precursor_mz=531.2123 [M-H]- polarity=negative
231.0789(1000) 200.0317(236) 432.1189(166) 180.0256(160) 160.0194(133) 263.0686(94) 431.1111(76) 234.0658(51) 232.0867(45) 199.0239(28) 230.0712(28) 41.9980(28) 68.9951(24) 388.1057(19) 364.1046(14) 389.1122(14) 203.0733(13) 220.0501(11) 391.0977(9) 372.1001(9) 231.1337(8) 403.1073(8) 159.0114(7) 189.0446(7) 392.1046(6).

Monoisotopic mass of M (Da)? 532.2198. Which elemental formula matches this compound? C29H27F3N6O. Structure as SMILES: Cc1ccc(C(=O)Nc2ccc(CN3CCN(C)CC3)c(C(F)(F)F)c2)cc1C#Cc1cnc2[nH]ncc2c1. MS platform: Orbitrap ID-X. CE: 60% (normalized).
